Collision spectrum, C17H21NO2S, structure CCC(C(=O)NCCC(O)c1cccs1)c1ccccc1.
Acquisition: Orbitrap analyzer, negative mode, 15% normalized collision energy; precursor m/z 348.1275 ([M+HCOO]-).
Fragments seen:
m/z 41.9981[2.4] "CNO-",44.9977[100.0],162.0917[8.8] "C10H12NO-",218.1180[2.9] "C13H16NO2-",302.1214[24.2] "C17H20NO2S-".
